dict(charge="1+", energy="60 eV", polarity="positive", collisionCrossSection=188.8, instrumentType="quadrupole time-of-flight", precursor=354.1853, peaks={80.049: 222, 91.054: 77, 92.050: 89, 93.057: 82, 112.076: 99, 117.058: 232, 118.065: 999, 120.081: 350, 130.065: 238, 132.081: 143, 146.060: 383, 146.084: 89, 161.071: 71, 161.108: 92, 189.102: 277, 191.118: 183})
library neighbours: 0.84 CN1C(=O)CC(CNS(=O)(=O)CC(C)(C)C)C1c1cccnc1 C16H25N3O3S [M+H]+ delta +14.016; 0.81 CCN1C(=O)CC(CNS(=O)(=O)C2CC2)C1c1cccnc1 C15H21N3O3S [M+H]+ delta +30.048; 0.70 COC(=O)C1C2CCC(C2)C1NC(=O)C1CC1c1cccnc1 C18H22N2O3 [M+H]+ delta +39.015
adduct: [M+H]+
neutral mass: 353.1773
candidate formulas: C17H27N3O3S (+2.0 ppm), C18H20FN7 (+4.5 ppm), C17H30ClF2NS (+7.0 ppm), C14H31N3O3S2 (-7.5 ppm), C22H27NOS (-9.4 ppm); 43 CHNOPSFCl formulas within 10 ppm
formula: C17H27N3O3S
smiles: CCN1C(=O)CC(CNS(=O)(=O)CC(C)(C)C)C1c1cccnc1
